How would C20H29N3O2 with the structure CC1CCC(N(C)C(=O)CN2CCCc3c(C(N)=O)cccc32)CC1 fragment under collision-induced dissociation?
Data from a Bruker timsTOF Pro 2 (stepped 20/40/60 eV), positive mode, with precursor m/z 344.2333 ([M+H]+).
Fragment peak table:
m/z            intensité [%]
-----------------------------
344.234        21
189.103        100
187.087        6
172.076        12
146.097        19
144.081        16
131.073        10
130.065        5
118.065        7
117.058        3
CCS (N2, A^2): 192.5
